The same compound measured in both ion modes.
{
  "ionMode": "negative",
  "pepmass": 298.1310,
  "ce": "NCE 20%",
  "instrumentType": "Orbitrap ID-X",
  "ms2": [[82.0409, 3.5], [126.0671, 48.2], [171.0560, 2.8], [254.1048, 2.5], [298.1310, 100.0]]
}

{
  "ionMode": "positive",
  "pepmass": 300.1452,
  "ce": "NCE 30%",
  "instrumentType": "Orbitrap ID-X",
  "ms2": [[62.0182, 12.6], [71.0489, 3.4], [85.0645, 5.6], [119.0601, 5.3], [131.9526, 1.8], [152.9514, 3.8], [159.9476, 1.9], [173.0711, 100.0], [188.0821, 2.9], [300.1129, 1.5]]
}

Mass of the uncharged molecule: 299.1383 from 298.1310 as [M-H]-, 299.1379 from 300.1452 as [M+H]+.
Question: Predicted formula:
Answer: C15H17N5O2
Question: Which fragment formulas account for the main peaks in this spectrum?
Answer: from the [M+H]+ precursor, 173.0711 C10H9N2O+; 119.0601 C7H7N2+
Question: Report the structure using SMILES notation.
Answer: CC(O)Cc1cn(CCc2nc3ccccc3c(=O)[nH]2)nn1
